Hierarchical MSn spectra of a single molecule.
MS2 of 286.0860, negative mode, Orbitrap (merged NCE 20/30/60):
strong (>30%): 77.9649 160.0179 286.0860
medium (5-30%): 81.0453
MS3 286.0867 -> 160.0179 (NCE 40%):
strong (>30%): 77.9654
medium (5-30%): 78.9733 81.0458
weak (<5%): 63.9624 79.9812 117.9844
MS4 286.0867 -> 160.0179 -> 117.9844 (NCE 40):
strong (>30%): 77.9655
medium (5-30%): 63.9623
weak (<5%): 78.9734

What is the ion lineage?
C11H16N3O4S- -(C7H10O2)-> C4H6N3O2S- -(C2H4N)-> C2H2N2O2S-
- Ionized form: [M-H]-
- Top-ranked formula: C11H17N3O4S
- Predicted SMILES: c1c(S(=O)(=O)NCC2(C(=O)O)CCCC2)cnn1C
